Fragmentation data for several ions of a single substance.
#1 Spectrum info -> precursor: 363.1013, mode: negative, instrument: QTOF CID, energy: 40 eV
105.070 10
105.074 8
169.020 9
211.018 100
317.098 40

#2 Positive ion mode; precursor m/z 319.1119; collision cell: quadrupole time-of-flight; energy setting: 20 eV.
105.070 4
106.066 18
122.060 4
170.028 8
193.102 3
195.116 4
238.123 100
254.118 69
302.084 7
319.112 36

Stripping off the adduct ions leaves 318.1031 from 363.1013 as [M+HCOO]-; 318.1046 from 319.1119 as [M+H]+.
Question: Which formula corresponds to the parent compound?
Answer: C16H18N2O3S
Question: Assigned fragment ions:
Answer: from the [M+H]+ precursor, 302.084 C16H16NO3S+, 238.123 C16H16NO+, 170.028 C7H8NO2S+, 106.066 C7H8N+, 105.070 C8H9+
Question: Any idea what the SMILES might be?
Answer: Cc1ccccc1CC(=O)NCc1ccc(S(N)(=O)=O)cc1
